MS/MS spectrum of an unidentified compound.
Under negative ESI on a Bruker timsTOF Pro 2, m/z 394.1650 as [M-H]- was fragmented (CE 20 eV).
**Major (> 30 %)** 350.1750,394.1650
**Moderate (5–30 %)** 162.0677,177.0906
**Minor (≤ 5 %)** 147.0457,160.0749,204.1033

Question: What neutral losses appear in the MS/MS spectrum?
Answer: CO2 (carbon dioxide) to 350.1750
Question: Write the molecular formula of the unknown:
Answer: C23H25NO5
Question: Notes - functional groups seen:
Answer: carboxylic acid; amide; methoxy; benzene ring
Question: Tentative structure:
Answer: COc1cc2c(cc1OC)C(CC(=O)O)N(C(=O)c1ccc3c(c1)CCC3)CC2
Question: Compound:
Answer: 2-[2-(2,3-dihydro-1H-indene-5-carbonyl)-6,7-dimethoxy-1,2,3,4-tetrahydroisoquinolin-1-yl]acetic acid
